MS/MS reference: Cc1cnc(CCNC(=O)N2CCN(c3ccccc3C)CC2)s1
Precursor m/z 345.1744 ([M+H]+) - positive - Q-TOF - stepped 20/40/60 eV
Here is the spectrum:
S (above 30% of base peak): m/z 126.038 [C6H8NS+],169.044 [C7H9N2OS+],177.140 [C11H17N2+]
M (5-30%): m/z 134.097 [C9H12N+],345.176 [C18H25N4OS+]
W (below 5%): m/z 73.011,113.030 [C5H7NS+],119.073 [C8H9N+]
CCS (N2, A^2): 190.7
